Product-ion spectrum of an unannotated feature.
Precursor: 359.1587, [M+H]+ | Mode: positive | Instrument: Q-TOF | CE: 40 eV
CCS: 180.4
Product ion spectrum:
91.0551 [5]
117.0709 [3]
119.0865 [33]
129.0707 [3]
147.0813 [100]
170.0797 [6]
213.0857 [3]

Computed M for [M+H]+: 359.1587 - 1.0073 = 358.1514
formula_candidates=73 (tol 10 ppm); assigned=C17H21F3N2O3; error=+2.8 ppm; rdbe=7
My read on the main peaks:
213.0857 C7H12F3N2O2+, loss of C10H10O
170.0797 C6H11F3NO+, loss of C11H11NO2
117.0709 C6H10FO+, loss of C11H12F2N2O2
Compound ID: 3-methyl-N-[(4R)-8-methyl-3,4-dihydro-2H-1-benzopyran-4-yl]-2-(trifluoromethyl)morpholine-4-carboxamide; molecular formula C17H21F3N2O3; SMILES Cc1cccc2c1OCCC2NC(=O)N1CCOC(C(F)(F)F)C1C
